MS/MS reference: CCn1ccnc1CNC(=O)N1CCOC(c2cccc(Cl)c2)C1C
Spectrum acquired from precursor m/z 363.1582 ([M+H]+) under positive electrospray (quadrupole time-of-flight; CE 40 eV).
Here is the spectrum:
{"masses": [152.082,109.076,81.044], "heights": [0.694,1.000,0.061]}
